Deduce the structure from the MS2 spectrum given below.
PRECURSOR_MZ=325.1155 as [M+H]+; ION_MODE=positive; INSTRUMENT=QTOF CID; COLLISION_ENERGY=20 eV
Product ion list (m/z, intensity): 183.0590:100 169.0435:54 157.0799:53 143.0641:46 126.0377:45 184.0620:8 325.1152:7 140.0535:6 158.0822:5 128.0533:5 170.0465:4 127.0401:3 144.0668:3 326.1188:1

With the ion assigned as [M+H]+, the free molecule has mass 325.1155 - 1.0073 = 324.1082.
Q: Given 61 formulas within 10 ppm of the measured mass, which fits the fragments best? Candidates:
C14H20N4OS2 +1.1 ppm, 92%
C11H21FN4O2S2 -2.4 ppm, 92%
C12H25N2O2PS2 -4.0 ppm, 92%
C11H18F2N4O3S +4.5 ppm, 92%
C16H21ClN2OS +5.9 ppm, 92%
Tie-break: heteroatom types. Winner C14H20N4OS2 (+1.1 ppm, RDBE 7); runner-up C11H21FN4O2S2 needs more element kinds.
Consistent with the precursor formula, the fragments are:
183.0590 C8H11N2OS+, loss of C6H10N2S
169.0435 C7H9N2OS+, loss of C7H12N2S
157.0799 C7H13N2S+, loss of C7H8N2OS
143.0641 C6H11N2S+, loss of C8H10N2OS
126.0377 C6H8NS+, loss of C8H13N3OS
Here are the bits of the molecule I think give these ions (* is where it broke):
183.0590 *C(=O)NCC(C)c1ncc(C)s1
169.0435 *C(=O)NCc1nc(C)c(C)s1
157.0799 *NCC(C)c1ncc(C)s1
143.0641 *NCc1nc(C)c(C)s1
Identity: 3-[(4,5-dimethyl-1,3-thiazol-2-yl)methyl]-1-[2-(5-methyl-1,3-thiazol-2-yl)propyl]urea, C14H20N4OS2, structure Cc1cnc(C(C)CNC(=O)NCc2nc(C)c(C)s2)s1.
